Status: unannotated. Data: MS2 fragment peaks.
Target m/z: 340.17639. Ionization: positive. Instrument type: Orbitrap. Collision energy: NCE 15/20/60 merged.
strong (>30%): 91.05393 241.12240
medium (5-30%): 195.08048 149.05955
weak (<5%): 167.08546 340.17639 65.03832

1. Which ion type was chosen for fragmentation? [M+H]+
2. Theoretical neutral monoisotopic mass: 339.1695
3. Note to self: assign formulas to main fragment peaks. 241.12240 C16H17O2+, 195.08048 C14H11O+, 91.05393 C7H7+
4. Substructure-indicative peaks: 91.05393 = benzyl/tropylium
5. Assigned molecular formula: C18H21N5O2
6. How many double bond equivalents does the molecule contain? 11
7. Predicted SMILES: CCOc1cc(CNc2nnnn2C)ccc1OCc1ccccc1
